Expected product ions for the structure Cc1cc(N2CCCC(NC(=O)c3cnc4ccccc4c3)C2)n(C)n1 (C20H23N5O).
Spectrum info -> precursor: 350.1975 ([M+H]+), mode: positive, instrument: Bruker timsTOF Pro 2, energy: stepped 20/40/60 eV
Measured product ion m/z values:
{"mz_values": [110.0722, 124.0876, 128.0504, 156.0450, 163.1104, 178.1347, 239.1189, 350.1982], "intensity_values": [4, 4, 30, 27, 4, 17, 6, 100], "annotation": ["C5H8N3+", "C6H10N3+", "C9H6N+", "C10H6NO+", "", "C10H16N3+", "C15H15N2O+", "C20H24N5O+"]}
Collision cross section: 183.7
